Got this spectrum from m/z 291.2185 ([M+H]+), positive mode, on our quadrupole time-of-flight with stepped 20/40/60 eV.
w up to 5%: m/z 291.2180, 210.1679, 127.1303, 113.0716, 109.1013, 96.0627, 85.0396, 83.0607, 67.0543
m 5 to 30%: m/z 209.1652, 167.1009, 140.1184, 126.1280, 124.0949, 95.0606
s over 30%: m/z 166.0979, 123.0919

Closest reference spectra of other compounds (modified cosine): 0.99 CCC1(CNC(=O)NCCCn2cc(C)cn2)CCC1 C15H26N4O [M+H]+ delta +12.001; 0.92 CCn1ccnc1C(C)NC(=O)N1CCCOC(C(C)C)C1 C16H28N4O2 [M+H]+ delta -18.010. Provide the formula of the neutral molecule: C16H26N4O. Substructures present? urea, pyrazole. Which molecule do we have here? 3-(2,2-dicyclopropylethyl)-1-[3-(4-methyl-1H-pyrazol-1-yl)propyl]urea. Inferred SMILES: Cc1cnn(CCCNC(=O)NCC(C2CC2)C2CC2)c1.
